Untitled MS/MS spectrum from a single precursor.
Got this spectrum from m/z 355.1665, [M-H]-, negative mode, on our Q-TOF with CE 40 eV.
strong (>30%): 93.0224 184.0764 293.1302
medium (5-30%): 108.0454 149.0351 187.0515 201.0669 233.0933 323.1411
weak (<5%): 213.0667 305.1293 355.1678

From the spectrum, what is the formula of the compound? C20H24N2O4. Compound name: 2-(benzyloxy)-N-[(4-methoxyoxan-4-yl)methyl]pyridine-4-carboxamide. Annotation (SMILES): COC1(CNC(=O)c2ccnc(OCc3ccccc3)c2)CCOCC1.
